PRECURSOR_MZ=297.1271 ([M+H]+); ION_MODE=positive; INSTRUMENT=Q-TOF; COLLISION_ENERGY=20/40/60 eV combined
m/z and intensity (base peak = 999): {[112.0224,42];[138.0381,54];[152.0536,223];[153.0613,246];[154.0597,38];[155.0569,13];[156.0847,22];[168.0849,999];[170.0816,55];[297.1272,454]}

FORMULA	C14H20N2O3S
GROUPS	carboxylic acid; amide; thiazole
SMILES	CC(C)(C)c1csc(CCNC(=O)C2CC2C(=O)O)n1
